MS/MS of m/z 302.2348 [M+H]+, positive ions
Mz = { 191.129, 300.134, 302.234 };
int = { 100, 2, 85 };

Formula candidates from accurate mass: C14H28FN5O (-0.9 ppm), C17H27N5 (+2.9 ppm), C16H32ClN3 (-3.2 ppm), C16H31NO4 (+7.4 ppm); 5 CHNOPSFCl formulas within 10 ppm
What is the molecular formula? C17H27N5
What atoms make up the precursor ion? C17H28N5+
Proposed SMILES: CNc1cc(N2CCCC2CNCC2CC=CCC2)ncn1
Which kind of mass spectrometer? Bruker timsTOF Pro 2
Collision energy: 20 eV
Collision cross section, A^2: 178.3
